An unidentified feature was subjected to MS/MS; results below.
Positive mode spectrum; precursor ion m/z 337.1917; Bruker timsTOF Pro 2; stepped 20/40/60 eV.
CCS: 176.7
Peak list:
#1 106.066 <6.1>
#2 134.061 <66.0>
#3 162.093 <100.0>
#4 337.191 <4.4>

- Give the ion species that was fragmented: [M+H]+
- Which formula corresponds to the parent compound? C21H24N2O2
- Output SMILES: O=C(NC1CCCOC1c1ccncc1)C1(Cc2ccccc2)CC1
